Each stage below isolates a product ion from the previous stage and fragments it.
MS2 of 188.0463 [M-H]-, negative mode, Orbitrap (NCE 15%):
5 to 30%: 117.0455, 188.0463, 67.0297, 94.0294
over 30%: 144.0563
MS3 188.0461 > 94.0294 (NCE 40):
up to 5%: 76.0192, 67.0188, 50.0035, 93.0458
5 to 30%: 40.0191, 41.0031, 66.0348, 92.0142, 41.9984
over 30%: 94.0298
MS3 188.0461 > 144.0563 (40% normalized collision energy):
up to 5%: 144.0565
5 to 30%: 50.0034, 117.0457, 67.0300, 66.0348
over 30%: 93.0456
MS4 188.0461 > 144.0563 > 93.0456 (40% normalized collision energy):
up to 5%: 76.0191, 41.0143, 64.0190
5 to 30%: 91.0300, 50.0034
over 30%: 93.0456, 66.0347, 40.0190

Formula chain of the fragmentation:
C9H6N3O2- -(C4H2N2O)-> C5H4NO-
C9H6N3O2- -(CO2)-> C8H6N3- -(C3HN)-> C5H5N2-
- Formula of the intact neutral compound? C9H7N3O2
- Tentative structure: O=C(O)c1ccnc(-n2cccn2)c1
